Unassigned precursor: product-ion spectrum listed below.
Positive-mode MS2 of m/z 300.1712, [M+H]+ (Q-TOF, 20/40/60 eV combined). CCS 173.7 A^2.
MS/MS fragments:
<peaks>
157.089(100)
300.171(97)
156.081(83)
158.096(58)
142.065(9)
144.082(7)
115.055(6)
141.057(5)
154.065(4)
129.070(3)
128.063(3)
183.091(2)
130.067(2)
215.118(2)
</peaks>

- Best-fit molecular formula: C17H21N3O2
- What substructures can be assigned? amide; tertiary amine; benzene ring; pyridine; morpholine
- Proposed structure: Cc1ccc2cc(CN3CCOC(C)C3C(N)=O)ccc2n1
- Title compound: (2R,3S)-2-methyl-4-[(2-methylquinolin-6-yl)methyl]morpholine-3-carboxamide
